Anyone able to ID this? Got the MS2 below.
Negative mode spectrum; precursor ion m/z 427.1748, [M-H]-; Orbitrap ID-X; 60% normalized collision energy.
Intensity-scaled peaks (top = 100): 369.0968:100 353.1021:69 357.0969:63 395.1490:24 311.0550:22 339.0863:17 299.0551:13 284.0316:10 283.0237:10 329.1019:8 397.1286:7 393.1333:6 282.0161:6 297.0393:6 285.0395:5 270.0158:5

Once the [M-H]- adduct is accounted for, M = 427.1748 + 1.0073 = 428.1821 Da.
Got 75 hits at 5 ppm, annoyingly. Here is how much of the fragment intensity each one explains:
C18H35ClFN2O2PS -2.0 ppm, 97%
C20H32F4OS2 -2.3 ppm, 98%
C14H26F2N6O7 -2.4 ppm, 91%
C19H35Cl2FN2OS -2.4 ppm, 98%
C24H28O7 -3.3 ppm, 98%
Tie-break: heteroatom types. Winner C24H28O7 (-3.3 ppm, RDBE 11); runner-up C20H32F4OS2 needs more element kinds.
Consistent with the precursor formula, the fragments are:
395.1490 C23H23O6-, loss of methanol (CH4O)
357.0969 C19H17O7-, loss of C5H10
353.1021 C20H17O6-, loss of C4H10O
339.0863 C19H15O6-, loss of C5H12O
329.1019 C18H17O6-, loss of C6H10O
311.0550 C17H11O6-, loss of C7H16O
299.0551 C16H11O6-, loss of C8H16O
284.0316 C15H8O6-, loss of C9H19O
283.0237 C15H7O6-, loss of C9H20O
Observed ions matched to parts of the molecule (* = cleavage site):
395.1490 *c1c(O)cc2oc3cc(O)c(CCC(C)(C)O)c(O)c3c(=O)c2c1CC=C(C)C
357.0969 *c1c(OC)c(O)cc2oc3cc(O)c(CCC(C)(C)O)c(O)c3c(=O)c12
353.1021 *Cc1c(O)cc2oc3cc(O)c(OC)c(CC=C(C)C)c3c(=O)c2c1O
339.0863 *c1c(O)cc2oc3cc(O)c(OC)c(CC=C(C)C)c3c(=O)c2c1O
Predicted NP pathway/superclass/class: Shikimates and Phenylpropanoids / Xanthones / Plant xanthones
Taxa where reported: Garcinia dulcis, Garcinia cowa
Best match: Cratoxylone (C24H28O7), SMILES c1(CC=C(C)C)c(OC)c(O)cc2oc3cc(O)c(CCC(C)(C)O)c(O)c3c(=O)c12
